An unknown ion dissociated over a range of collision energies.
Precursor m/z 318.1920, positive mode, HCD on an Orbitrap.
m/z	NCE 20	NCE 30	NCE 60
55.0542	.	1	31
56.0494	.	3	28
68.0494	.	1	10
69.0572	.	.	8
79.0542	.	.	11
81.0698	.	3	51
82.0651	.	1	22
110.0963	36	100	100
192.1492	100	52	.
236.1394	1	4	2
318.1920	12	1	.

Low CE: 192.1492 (C11H18N3+) most intense. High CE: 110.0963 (C7H12N+) most intense.
Adduct	[M+H]+
Formula	C16H23N5O2
Name	5-methoxy-2-({1-[2-(4-methyl-1H-pyrazol-1-yl)ethyl]piperidin-4-yl}oxy)pyrimidine
Smiles	COc1cnc(OC2CCN(CCn3cc(C)cn3)CC2)nc1
